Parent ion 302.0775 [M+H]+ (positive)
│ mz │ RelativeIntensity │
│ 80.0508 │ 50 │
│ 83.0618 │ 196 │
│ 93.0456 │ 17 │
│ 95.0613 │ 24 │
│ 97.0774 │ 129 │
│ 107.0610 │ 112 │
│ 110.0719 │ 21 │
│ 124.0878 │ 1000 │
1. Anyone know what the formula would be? C12H13F2N3O2S
2. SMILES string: Cc1nn(C)c(NS(=O)(=O)c2cc(F)cc(F)c2)c1C
3. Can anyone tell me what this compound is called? 3,5-difluoro-N-(1,3,4-trimethyl-1H-pyrazol-5-yl)benzene-1-sulfonamide
4. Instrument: Bruker timsTOF Pro 2
5. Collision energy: 60 eV
6. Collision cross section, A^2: 162.1
